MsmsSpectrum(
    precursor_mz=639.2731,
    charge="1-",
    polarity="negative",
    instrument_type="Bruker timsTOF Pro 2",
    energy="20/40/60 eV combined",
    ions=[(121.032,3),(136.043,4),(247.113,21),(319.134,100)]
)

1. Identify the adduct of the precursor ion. [2M-H]-
2. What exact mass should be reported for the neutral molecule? 320.1406
3. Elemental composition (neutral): C13H24N2O5S
4. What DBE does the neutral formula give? 3
5. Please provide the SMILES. CCCCS(=O)(=O)N1CCC(C(=O)NCCC(=O)O)CC1
